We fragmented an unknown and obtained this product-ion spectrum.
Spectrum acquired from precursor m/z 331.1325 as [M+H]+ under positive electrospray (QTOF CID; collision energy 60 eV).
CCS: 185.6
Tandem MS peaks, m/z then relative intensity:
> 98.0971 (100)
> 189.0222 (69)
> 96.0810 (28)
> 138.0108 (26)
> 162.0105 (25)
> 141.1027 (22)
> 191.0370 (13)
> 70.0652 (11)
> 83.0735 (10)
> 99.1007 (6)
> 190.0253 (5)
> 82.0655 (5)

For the [M+H]+ case the neutral comes to 331.1325 - 1.0073 = 330.1252 Da.
Of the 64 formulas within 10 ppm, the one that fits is C17H19ClN4O (+1.5 ppm, RDBE 10).
Going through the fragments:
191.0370 C10H8ClN2+, loss of C7H12N2O
189.0222 C10H6ClN2+, loss of C7H14N2O
141.1027 C7H13N2O+, loss of C10H7ClN2
98.0971 C6H12N+, loss of C11H8ClN3O
96.0810 C6H10N+, loss of C11H10ClN3O
83.0735 C5H9N+, loss of C12H11ClN3O
82.0655 C5H8N+, loss of C12H12ClN3O
70.0652 C4H8N+, loss of C13H12ClN3O
We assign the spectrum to 2-(4-chlorophenyl)-N-(1-methylpiperidin-4-yl)pyrimidine-4-carboxamide, formula C17H19ClN4O, SMILES CN1CCC(NC(=O)c2ccnc(-c3ccc(Cl)cc3)n2)CC1.
